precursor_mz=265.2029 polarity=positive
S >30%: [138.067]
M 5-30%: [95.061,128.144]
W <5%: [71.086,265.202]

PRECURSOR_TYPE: [M+H]+
What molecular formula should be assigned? C14H24N4O
Top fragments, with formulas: 138.067 C6H8N3O+; 128.144 C8H18N+; 95.061 C5H7N2+
What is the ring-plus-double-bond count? 5
Structure, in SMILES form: CC(C)C(C)N(C(=O)NCc1nccn1C)C1CC1
Instrument: Bruker timsTOF Pro 2
Collision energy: 20 eV
CCS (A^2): 166.0
